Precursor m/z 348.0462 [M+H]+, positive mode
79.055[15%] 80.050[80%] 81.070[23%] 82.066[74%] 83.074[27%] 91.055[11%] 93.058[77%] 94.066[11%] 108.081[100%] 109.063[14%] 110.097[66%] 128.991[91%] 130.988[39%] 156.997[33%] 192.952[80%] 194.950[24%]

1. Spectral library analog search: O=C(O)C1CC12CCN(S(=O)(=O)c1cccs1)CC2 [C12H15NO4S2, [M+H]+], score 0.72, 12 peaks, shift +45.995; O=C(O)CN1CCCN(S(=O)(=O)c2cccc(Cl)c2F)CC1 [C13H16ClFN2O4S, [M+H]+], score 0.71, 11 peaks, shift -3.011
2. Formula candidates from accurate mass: C9H14N7O2PS2 (+0.4 ppm), C14H15ClFNO4S (-1.5 ppm), C18H6F5NO (+5.7 ppm), C11H14F4NO3PS (+6.1 ppm), C11H19Cl2NO5S (+8.1 ppm); 111 CHNOPSFCl formulas within 10 ppm
3. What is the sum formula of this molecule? C14H15ClFNO4S
4. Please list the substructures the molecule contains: carboxylic acid, sulfonamide, benzene ring, piperidine, aryl fluoride, aryl chloride
5. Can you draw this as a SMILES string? C1CC2(CCN1S(=O)(=O)c1cc(F)ccc1Cl)CC2C(=O)O
6. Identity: 6-(2-chloro-5-fluorobenzenesulfonyl)-6-azaspiro[2.5]octane-1-carboxylic acid
7. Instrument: Bruker timsTOF Pro 2
8. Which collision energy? 40 eV
9. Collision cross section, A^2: 169.9
